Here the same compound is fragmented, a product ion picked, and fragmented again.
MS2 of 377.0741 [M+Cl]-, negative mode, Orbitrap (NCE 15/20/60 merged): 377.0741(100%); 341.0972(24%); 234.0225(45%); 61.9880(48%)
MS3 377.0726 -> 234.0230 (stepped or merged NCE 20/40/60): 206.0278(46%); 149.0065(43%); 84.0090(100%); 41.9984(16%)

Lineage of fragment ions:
C18H18ClN2O3S- -(C7H10ClN)-> C11H8NO3S-
What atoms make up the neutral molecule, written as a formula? C18H18N2O3S. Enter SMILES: Cc1ccccc1NC(=O)NCC(O)c1ccc(-c2ccco2)s1.
